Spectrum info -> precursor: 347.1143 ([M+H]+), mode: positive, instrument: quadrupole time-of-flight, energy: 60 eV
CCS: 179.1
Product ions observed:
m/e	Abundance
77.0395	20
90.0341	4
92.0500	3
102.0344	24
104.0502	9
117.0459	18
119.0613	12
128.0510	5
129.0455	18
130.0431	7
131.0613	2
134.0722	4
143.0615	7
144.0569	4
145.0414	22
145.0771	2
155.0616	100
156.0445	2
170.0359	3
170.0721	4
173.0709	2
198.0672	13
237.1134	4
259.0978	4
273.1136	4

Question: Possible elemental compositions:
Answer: C19H14N4O3 (+1.3 ppm), C9H20F2N6O2S2 (+3.8 ppm), C10H20ClFN4O6 (+4.3 ppm), C9H12F6N8 (-5.5 ppm), C12H27O5PS2 (+9.5 ppm); 90 CHNOPSFCl formulas within 10 ppm
Question: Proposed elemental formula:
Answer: C19H14N4O3
Question: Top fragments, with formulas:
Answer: 273.1136 C17H13N4+; 259.0978 C16H11N4+; 77.0395 C6H5+
Question: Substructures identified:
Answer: carboxylic acid, benzene ring, pyrimidine
Question: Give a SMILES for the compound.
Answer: O=C(O)CCc1nc2ccccc2c2nc(=O)c(-c3ccccc3)nn12
